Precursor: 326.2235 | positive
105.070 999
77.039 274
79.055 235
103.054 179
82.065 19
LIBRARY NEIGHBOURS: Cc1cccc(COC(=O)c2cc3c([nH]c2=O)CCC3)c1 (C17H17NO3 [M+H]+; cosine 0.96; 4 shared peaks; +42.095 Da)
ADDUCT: [M+H]+
FORMULA: C20H27N3O
FRAGMENTS: 105.070 C8H9+, 103.054 C8H7+, 79.055 C6H7+, 77.039 C6H5+
SMILES: Cc1cccc(CN2CCC(NC(=O)C3(C#N)CCCC3)CC2)c1
INSTRUMENT: Bruker timsTOF Pro 2
COLLISION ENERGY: 60 eV
CCS: 184.1
